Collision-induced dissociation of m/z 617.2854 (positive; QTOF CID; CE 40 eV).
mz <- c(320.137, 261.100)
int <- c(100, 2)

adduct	[2M+Na]+
neutral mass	297.1477
formula	C17H19N3O2
smiles	C1CCCC1(NC(=O)c1nccc2ccccc12)C(=O)NC
